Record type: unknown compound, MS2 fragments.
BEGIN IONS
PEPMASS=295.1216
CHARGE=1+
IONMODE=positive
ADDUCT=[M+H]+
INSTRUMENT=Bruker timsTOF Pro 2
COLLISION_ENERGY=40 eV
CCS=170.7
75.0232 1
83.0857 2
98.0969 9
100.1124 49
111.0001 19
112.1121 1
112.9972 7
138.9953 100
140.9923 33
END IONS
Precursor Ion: C15H20ClN2O2+
Formula: C15H19ClN2O2
Groups: amide, benzene ring, aryl chloride
Smiles: O=C(NCC(=O)N1CCCCCC1)c1ccc(Cl)cc1
Name: N-[2-(azepan-1-yl)-2-oxoethyl]-4-chlorobenzamide
